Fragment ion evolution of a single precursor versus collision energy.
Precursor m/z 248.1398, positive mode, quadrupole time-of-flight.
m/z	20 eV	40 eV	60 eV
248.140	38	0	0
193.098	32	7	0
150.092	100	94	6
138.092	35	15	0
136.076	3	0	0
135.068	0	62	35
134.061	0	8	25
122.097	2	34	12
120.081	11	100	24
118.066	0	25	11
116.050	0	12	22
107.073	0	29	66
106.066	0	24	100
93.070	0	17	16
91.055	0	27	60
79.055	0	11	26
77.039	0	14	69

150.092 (C9H12NO+) dominates at low energy and 106.066 (C7H8N+) at high energy.
{"adduct": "[M+H]+", "fragments": "193.098 C10H13N2O2+; 150.092 C9H12NO+; 138.092 C8H12NO+; 135.068 C8H9NO+; 134.061 C8H8NO+; 122.097 C8H12N+; 120.081 C8H10N+; 118.066 C8H8N+", "formula": "C13H17N3O2", "smiles": "C#CCNC(=O)NCc1c(C)cc(C)nc1OC"}
